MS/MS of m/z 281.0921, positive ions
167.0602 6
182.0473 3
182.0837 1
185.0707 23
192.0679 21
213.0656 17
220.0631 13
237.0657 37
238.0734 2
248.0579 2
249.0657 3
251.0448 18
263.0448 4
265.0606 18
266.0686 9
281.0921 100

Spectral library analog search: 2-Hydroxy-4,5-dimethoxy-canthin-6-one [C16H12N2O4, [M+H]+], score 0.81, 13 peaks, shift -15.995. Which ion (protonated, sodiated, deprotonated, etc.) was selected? [M+H]+. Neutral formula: C16H12N2O3. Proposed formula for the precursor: C16H13N2O3+. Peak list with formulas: 265.0606 C15H9N2O3+; 251.0448 C14H7N2O3+; 237.0657 C14H9N2O2+; 220.0631 C14H8N2O+; 192.0679 C13H8N2+. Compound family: Alkaloids and derivatives / Indolonaphthyridine alkaloids. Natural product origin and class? Alkaloids; Tryptophan alkaloids. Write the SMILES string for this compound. c1cnc2c(OC)c(OC)c(=O)n3c4ccccc4c1c23. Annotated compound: 4,5-DIMETHOXYCANTHIN-6-ONE. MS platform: Orbitrap ID-X. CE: NCE 20/45/60 merged.
